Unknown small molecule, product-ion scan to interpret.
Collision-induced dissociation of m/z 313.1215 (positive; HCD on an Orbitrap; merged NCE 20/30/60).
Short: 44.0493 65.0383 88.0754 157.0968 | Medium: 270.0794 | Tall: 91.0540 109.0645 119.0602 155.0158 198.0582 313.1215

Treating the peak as [M+H]+ leaves a neutral of 313.1215 - 1.0073 = 312.1142 Da.
Taking C14H20N2O4S from the 24 candidates at 5 ppm (-0.5 ppm error, RDBE 6).
Candidate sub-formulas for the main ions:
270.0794 C12H16NO4S+, loss of C2H5N
198.0582 C9H12NO2S+, loss of C5H9NO2
155.0158 C7H7O2S+, loss of C7H14N2O2
91.0540 C7H7+, loss of C7H14N2O4S
Rough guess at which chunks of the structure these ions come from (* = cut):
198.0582 *CN(C)S(=O)(=O)c1ccc(C)cc1
155.0158 *S(=O)(=O)c1ccc(C)cc1
91.0540 *c1ccc(C)cc1
Hence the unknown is Cc1ccc(S(=O)(=O)N(C)CC(=O)N2CCOCC2)cc1, corresponding to C14H20N2O4S.
